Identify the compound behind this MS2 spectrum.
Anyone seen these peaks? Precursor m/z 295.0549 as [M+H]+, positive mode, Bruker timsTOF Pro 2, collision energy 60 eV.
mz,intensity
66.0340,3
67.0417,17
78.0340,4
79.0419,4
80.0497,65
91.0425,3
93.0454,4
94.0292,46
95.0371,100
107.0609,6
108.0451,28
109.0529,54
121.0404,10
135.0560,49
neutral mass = 294.0474
precursor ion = C13H12FN2O3S+
fragments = 107.0609 C6H7N2+, 95.0371 C5H5NO+, 94.0292 C5H4NO+, 80.0497 C5H6N+, 67.0417 C4H5N+
formula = C13H11FN2O3S
rdbe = 9
groups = aniline nitrogen, sulfonamide, benzene ring, pyridine, aryl fluoride
smiles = c1ccc(F)c(S(=O)(=O)N2CCOc3ncccc32)c1
